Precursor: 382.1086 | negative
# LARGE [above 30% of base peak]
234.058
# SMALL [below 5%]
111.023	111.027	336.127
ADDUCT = [M-H]-
FORMULA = C21H18FNO5
GROUPS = carboxylic acid, amide, benzene ring, furan, aryl fluoride
SMILES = O=C(NCC(C(=O)O)c1ccccc1)c1ccc(COc2ccc(F)cc2)o1
NAME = 3-({5-[(4-fluorophenoxy)methyl]furan-2-yl}formamido)-2-phenylpropanoic acid
INSTRUMENT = Bruker timsTOF Pro 2
COLLISION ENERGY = 20 eV
CCS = 189.8
